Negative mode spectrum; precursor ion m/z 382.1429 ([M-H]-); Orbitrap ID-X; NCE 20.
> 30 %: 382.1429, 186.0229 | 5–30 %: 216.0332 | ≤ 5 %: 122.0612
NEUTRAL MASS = 383.1515
CANDIDATE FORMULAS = C17H25N3O5S (-3.4 ppm), C11H24F3N3O8 (-3.6 ppm), C20H27ClFNOS (+4.1 ppm), C13H26F4NO5P (+4.4 ppm); 50 CHNOPSFCl formulas within 5 ppm
FORMULA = C17H25N3O5S
NAME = Veralipride
SMILES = C=CCN1CCCC1CNC(=O)c1cc(S(N)(=O)=O)cc(OC)c1OC
